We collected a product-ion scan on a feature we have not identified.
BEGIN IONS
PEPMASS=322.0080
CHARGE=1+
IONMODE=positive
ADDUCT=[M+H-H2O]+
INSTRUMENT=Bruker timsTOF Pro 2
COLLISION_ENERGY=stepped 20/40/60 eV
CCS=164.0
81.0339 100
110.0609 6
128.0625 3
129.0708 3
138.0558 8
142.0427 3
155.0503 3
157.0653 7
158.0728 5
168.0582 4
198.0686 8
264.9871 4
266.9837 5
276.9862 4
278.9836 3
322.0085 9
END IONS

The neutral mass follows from [M+H-H2O]+ as 322.0080 + 17.0033 = 339.0113 Da.
The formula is C14H14BrNO4 (+2.0 ppm, RDBE 8).
Reading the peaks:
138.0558 C7H8NO2+, loss of C7H5BrO
110.0609 C6H8NO+, loss of C8H5BrO2
81.0339 C5H5O+, loss of C9H8BrNO2
Structural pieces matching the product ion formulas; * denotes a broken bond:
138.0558 *CC(=O)NCc1ccco1
81.0339 *Cc1ccco1
So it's O=C(COc1ccc(Br)cc1CO)NCc1ccco1, which fits C14H14BrNO4.
